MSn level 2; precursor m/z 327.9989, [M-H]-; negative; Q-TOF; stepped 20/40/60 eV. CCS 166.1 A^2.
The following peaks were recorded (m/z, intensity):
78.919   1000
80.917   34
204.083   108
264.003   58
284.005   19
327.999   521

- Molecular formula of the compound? C13H13BrFNO3
- SMILES: O=C(O)C1CCCCN1C(=O)c1cc(F)cc(Br)c1
- Chemical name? 1-(3-bromo-5-fluorobenzoyl)piperidine-2-carboxylic acid
